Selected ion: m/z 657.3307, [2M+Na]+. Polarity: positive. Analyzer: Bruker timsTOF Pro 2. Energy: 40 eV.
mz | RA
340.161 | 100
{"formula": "C15H22F3N3O"}
